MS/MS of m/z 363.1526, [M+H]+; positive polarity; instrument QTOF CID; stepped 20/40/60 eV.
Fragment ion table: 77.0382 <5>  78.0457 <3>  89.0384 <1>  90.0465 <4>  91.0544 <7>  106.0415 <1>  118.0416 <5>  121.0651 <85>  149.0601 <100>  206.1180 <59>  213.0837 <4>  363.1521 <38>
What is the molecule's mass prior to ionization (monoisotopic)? 362.1442
Annotate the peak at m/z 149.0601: C9H9O2+
Key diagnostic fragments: 91.0544 = benzyl/tropylium; 77.0382 = phenyl
So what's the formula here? C19H20F2N2O3
Connectivity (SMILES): CCN(CC(=O)Nc1c(F)cccc1F)Cc1ccc(C(=O)OC)cc1
